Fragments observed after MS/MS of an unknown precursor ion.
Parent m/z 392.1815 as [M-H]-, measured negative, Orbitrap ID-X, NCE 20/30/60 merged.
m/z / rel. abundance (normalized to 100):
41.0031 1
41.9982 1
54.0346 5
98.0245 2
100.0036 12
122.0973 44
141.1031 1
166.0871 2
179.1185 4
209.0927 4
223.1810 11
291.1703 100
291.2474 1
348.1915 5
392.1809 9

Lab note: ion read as [M-H]-, so M = 392.1815 + 1.0073 = 393.1888 Da.
Considering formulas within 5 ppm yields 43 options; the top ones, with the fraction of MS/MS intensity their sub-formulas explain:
C13H28N7O5P -0.5 ppm, 100%
C12H24FN9O5 +0.8 ppm, 100%
C19H27N3O6 -3.1 ppm, 100%
Fragment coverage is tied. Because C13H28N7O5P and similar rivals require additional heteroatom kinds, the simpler C19H27N3O6 is chosen (-3.1 ppm; RDBE 8).
Annotated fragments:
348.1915 C18H26N3O4-, loss of carbon dioxide (CO2)
291.1703 C16H23N2O3-, loss of C3H3NO3
223.1810 C13H23N2O-, loss of C6H3NO5
209.0927 C10H13N2O3-, loss of C9H13NO3
122.0973 C8H12N-, loss of C11H14N2O6
100.0036 C3H2NO3-, loss of C16H24N2O3
54.0346 C3H4N-, loss of C16H22N2O6
Possible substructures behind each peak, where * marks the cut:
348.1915 *CNC(=O)C1C(=O)N(C2CCCCC2)C(=O)N(C2CCCCC2)C1=O
291.1703 *C1C(=O)N(C2CCCCC2)C(=O)N(C2CCCCC2)C1=O
223.1810 *N(C(=O)N(*)C1CCCCC1)C1CCCCC1
100.0036 *C(=O)NCC(=O)O
Matched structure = Daprodustat, C19H27N3O6, O=C(O)CNC(=O)C1C(=O)N(C2CCCCC2)C(=O)N(C2CCCCC2)C1=O
